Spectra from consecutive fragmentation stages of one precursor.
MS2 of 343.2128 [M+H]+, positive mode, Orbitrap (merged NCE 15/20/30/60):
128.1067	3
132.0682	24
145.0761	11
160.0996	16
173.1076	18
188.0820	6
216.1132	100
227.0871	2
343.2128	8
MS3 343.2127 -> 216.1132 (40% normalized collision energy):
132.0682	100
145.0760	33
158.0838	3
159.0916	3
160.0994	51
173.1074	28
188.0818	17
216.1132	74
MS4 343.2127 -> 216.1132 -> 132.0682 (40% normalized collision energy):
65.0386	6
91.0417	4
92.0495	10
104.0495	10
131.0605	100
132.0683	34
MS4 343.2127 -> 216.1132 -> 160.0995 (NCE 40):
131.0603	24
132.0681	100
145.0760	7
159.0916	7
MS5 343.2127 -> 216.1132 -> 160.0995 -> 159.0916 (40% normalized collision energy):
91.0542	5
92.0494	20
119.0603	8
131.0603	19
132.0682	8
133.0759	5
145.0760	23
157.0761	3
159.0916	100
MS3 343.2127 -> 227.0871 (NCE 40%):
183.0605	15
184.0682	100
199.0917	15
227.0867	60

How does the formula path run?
C19H27N4O2+ -(C7H13NO)-> C12H14N3O+ -(C4H6NO)-> C8H8N2+
C19H27N4O2+ -(C7H13NO)-> C12H14N3O+ -(C2H2NO)-> C10H12N2+ -(H)-> C10H11N2+
Question: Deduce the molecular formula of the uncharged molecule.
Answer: C19H26N4O2
Question: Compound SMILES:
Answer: CCn1c(CCNC(=O)N2CCC3(CCO3)CC2)nc2ccccc21
